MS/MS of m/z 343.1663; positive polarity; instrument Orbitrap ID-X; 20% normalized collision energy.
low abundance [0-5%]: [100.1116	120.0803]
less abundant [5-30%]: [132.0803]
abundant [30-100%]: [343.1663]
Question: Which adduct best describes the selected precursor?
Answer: [M+H]+
Question: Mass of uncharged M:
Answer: 342.1593
Question: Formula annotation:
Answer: C20H18N6
Question: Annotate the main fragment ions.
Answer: 132.0803 C9H10N+; 120.0803 C8H10N+
Question: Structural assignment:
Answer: c1ccc(-n2ncc3c(N4CCC(c5ccccn5)C4)ncnc32)cc1
